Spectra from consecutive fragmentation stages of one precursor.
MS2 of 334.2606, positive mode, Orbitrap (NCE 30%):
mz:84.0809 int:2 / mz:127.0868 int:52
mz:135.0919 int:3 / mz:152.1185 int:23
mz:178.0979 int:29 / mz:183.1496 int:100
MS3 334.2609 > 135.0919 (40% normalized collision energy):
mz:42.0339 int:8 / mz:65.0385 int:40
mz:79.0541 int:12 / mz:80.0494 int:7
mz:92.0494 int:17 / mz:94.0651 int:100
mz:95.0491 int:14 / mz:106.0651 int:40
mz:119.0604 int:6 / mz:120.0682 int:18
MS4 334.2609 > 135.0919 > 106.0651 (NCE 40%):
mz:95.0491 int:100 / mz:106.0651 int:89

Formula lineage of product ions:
C18H32N5O+ -(C10H21N3O)-> C8H11N2+ -(CH3N)-> C7H8N+
1. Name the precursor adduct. [M+H]+
2. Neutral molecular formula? C18H31N5O
3. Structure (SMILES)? CN(C)c1cccc(CNC(=O)NC2CCN(C(C)(C)C)CC2)n1
